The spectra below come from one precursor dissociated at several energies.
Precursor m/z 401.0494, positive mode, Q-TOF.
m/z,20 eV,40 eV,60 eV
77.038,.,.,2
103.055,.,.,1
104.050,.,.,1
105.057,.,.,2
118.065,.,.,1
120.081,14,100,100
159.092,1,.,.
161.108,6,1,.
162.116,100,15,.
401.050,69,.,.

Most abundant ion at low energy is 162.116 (C10H14N2+); at high energy it is 120.081 (C8H10N+).
adduct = [M+H]+
fragments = 162.116 C10H14N2+, 120.081 C8H10N+
formula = C17H18Cl2N2O3S
smiles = COc1c(S(=O)(=O)N2CCN(c3ccccc3)CC2)ccc(Cl)c1Cl
